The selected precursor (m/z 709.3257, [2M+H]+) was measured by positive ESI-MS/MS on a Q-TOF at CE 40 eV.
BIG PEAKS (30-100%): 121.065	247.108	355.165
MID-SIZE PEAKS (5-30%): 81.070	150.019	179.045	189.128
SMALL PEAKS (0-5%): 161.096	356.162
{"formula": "C20H22N2O4", "fragments": "355.165 C20H23N2O4+; 247.108 C13H15N2O3+; 121.065 C8H9O+", "rdbe": "11", "smiles": "COc1ccc(C2CCCCCN2C(=O)c2ccc([N+](=O)[O-])cc2)cc1"}
